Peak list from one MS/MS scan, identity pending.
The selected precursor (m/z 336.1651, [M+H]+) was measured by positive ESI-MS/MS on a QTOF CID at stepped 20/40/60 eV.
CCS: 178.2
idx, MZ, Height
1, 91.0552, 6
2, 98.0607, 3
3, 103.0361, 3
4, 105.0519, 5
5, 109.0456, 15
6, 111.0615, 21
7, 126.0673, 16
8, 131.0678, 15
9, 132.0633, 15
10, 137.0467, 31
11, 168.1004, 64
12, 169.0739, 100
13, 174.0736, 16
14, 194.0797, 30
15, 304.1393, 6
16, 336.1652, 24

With [M+H]+ as the ion type, we get M = 336.1651 - 1.0073 = 335.1578.
Of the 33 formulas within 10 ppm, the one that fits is C13H20F3N5O2 (+2.7 ppm, RDBE 5).
Main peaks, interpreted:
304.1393 C12H17F3N5O+, loss of methanol (CH4O)
194.0797 C8H11F3NO+, loss of C5H10N4O
169.0739 C6H9N4O2+, loss of C7H12F3N
168.1004 C7H13F3N+, loss of C6H8N4O2
132.0633 C6H8F2N+, loss of C7H13FN4O2
131.0678 C7H9F2+, loss of C6H12FN5O2
105.0519 C5H7F2+, loss of C8H14FN5O2
103.0361 C5H5F2+, loss of C8H16FN5O2
98.0607 C5H8NO+, loss of C8H13F3N4O
These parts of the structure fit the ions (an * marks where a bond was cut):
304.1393 *Cc1nnc(CNC(=O)N2CCCC(C(F)(F)F)C2C)[nH]1
194.0797 *C(=O)N1CCCC(C(F)(F)F)C1C
169.0739 *C(=O)NCc1nnc(COC)[nH]1
168.1004 *N1CCCC(C(F)(F)F)C1C
The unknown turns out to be N-{[5-(methoxymethyl)-4H-1,2,4-triazol-3-yl]methyl}-2-methyl-3-(trifluoromethyl)piperidine-1-carboxamide; its formula is C13H20F3N5O2 and its SMILES is COCc1nnc(CNC(=O)N2CCCC(C(F)(F)F)C2C)[nH]1.
